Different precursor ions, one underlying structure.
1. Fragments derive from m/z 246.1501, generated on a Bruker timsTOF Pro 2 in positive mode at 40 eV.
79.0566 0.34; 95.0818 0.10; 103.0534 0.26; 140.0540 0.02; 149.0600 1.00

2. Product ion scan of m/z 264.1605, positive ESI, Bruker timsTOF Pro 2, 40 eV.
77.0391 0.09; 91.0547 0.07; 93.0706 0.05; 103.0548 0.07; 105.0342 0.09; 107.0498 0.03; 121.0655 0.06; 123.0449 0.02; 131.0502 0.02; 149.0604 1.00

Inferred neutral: 263.1534 from 246.1501 as [M+H-H2O]+, 263.1532 from 264.1605 as [M+H]+
Q: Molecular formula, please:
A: C15H21NO3
Q: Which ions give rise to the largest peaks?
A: from the [M+H-H2O]+ precursor, 149.0600 C9H9O2+; 103.0534 C8H7+
Q: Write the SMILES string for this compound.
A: OC1CCC(NCc2cccc3c2OCCO3)CC1
